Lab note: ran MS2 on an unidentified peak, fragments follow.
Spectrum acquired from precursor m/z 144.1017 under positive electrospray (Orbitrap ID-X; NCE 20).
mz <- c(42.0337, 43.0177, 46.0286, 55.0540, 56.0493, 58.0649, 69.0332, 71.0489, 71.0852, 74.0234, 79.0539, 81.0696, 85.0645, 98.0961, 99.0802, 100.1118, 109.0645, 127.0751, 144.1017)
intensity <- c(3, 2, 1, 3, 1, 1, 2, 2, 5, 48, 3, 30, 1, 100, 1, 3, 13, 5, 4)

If [M+H]+ is correct, the neutral compound is 144.1017 - 1.0073 = 143.0944 Da.
At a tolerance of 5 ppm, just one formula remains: C7H13NO2, with -1.4 ppm error and an RDBE of 2.
Interpreting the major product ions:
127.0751 C7H11O2+, loss of ammonia (H3N)
109.0645 C7H9O+, loss of H5NO
100.1118 C6H14N+, loss of carbon dioxide (CO2)
98.0961 C6H12N+, loss of formic acid (or H2O + CO) (CH2O2)
81.0696 C6H9+, loss of CH5NO2
79.0539 C6H7+, loss of CH7NO2
74.0234 C2H4NO2+, loss of C5H10
71.0852 C5H11+, loss of C2H3NO2
55.0540 C4H7+, loss of C3H7NO2
Cleavage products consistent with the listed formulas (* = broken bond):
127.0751 *C(C(=O)O)C(C)C1CC1
109.0645 *C(=O)C(*)C(C)C1CC1
100.1118 *C(N)C(C)C1CC1
98.0961 *C(N)C(C)C1CC1
Chemotaxonomic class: Organic acids and derivatives / Carboxylic acids and derivatives
In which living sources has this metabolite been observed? Amanita castanopsidis
Verdict: C7H13NO2, formula C7H13NO2, SMILES C1(C(C)C(N)C(=O)O)CC1.
